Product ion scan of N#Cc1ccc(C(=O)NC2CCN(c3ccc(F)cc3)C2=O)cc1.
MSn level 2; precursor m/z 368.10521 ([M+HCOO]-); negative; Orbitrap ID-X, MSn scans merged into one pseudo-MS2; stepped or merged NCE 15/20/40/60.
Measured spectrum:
mass/charge	Relative
322.09925	100
102.03477	67
171.05610	17
219.05720	16
163.06744	14
40.01906	6
41.99827	4
110.04096	4
199.05097	3
82.02962	3
144.04522	2
191.06227	2
